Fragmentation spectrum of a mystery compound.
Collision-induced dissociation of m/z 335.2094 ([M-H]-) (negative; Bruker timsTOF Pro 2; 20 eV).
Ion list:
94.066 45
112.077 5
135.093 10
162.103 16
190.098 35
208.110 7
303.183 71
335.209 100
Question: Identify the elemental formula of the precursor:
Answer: C17H27N4O3-
Question: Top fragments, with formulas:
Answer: 303.183 C16H23N4O2-; 190.098 C10H12N3O-; 162.103 C9H12N3-; 135.093 C8H11N2-; 94.066 C6H8N-
Question: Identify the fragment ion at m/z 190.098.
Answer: C10H12N3O-
Question: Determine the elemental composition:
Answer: C17H28N4O3
Question: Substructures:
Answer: alcohol; methoxy; urea; piperidine; pyrazole
Question: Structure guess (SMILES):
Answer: COC1(CO)CCCN(C(=O)NCc2c(C3CCC3)cnn2C)C1
